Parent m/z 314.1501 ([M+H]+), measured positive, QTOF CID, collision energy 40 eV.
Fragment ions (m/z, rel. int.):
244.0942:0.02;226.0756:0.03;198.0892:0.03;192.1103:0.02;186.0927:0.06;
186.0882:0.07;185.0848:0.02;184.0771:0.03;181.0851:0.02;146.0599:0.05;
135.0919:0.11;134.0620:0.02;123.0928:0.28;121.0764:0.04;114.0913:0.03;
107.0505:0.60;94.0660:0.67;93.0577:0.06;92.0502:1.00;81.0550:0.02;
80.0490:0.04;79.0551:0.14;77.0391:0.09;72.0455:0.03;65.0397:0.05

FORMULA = C17H19N3O3
SMILES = n1cccc(CN(C)C(=O)CNC(=O)COc2ccccc2)c1
